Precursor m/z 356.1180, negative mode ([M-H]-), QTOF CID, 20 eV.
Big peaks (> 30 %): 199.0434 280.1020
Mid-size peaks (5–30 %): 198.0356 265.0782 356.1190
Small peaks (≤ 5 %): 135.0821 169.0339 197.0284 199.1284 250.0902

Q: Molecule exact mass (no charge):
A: 357.1246
Q: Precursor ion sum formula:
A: C16H22NO6S-
Q: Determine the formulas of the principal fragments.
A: 280.1020 C14H18NO3S-, 199.0434 C9H11O3S-
Q: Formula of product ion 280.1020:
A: C14H18NO3S-
Q: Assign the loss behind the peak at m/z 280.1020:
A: C2H4O3
Q: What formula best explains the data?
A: C16H23NO6S
Q: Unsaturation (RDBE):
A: 6
Q: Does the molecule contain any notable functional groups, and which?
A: carboxylic acid; methoxy; sulfonamide; benzene ring; pyrrolidine
Q: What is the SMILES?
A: COCC1(C(=O)O)CCCN1S(=O)(=O)c1ccc(OC)c(C)c1C
Q: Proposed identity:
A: 1-(4-methoxy-2,3-dimethylbenzenesulfonyl)-2-(methoxymethyl)pyrrolidine-2-carboxylic acid
